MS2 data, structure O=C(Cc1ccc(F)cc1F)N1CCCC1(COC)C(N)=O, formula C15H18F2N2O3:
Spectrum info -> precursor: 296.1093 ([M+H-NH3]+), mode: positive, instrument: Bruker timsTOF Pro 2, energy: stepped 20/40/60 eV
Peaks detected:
m/z 80.051 [2]; 82.065 [26] (C5H8N+); 85.064 [2] (C5H9O+); 86.061 [3] (C4H8NO+); 114.092 [100] (C6H12NO+); 127.036 [32] (C7H5F2+); 268.117 [8] (C14H16F2NO2+).
